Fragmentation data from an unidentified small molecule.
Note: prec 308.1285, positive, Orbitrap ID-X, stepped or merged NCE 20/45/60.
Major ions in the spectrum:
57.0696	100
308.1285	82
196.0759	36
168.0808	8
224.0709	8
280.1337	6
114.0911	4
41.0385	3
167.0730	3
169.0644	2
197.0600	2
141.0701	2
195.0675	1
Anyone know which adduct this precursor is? [M+H]+
Determine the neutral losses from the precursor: CO (carbon monoxide) to 280.1337
Chemical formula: C19H17NO3
Deduced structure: CC(C)(C)C(=O)Nc1ccc2c(c1)C(=O)C(=O)c1ccccc1-2
